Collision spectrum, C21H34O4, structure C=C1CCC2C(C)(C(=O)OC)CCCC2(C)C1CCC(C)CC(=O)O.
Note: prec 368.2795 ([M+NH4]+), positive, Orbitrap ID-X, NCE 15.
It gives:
large, 30-100%	273.222 / 291.232 / 301.216 / 351.253
medium, 5-30%	319.227 / 333.243 / 368.278
small, 0-5%	315.195 / 315.232
